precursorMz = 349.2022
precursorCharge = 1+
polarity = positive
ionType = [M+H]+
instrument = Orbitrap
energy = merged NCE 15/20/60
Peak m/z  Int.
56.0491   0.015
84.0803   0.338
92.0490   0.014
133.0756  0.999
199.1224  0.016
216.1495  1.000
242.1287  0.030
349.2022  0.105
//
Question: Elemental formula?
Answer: C21H24N4O
Question: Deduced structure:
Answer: c1cccc(CNC(=O)N2CCCCC2c2nc3ccccc3n2C)c1
